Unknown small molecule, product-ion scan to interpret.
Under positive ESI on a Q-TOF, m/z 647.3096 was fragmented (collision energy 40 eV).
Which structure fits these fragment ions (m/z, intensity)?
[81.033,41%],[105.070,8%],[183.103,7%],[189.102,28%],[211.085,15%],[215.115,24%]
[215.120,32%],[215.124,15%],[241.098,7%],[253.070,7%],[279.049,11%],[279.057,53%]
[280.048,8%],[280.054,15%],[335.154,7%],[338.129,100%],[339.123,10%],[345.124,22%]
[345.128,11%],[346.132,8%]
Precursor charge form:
[2M+Na]+
Give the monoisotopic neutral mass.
312.1586
Formula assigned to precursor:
C34H40N8NaO4+
Major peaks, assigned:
211.085 C11H12N2NaO+, 189.102 C11H13N2O+, 105.070 C8H9+
The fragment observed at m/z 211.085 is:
C11H12N2NaO+
From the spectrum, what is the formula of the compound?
C17H20N4O2
How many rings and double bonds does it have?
10
Groups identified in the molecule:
lactam; tertiary amine; benzene ring; piperazine
Structure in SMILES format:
O=C1CN(Cc2noc(C3CCC3)n2)C(c2ccccc2)CN1
Identify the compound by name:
4-[(5-cyclobutyl-1,2,4-oxadiazol-3-yl)methyl]-5-phenylpiperazin-2-one
